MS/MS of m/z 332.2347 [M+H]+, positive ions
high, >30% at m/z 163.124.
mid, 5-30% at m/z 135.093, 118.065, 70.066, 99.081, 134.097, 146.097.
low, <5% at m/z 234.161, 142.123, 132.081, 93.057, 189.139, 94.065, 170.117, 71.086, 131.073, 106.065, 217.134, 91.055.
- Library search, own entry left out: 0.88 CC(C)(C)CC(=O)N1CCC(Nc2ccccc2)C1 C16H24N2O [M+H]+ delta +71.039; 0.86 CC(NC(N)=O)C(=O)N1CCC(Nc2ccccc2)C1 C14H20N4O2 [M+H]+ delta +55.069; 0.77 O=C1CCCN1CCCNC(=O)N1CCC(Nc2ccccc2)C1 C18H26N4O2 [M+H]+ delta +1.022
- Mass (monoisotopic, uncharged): 331.2260
- Provide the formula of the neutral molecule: C19H29N3O2
- The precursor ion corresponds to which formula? C19H30N3O2+
- Annotate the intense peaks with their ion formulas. 234.161 C13H20N3O+; 163.124 C10H15N2+; 146.097 C10H12N+; 135.093 C8H11N2+; 134.097 C9H12N+; 118.065 C8H8N+; 99.081 C6H11O+; 70.066 C4H8N+
- 2D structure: C(=O)(CC(C)(C)C)NC(C)C(=O)N1CCC(Nc2ccccc2)C1
- Instrument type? Bruker timsTOF Pro 2
- CE: 40 eV
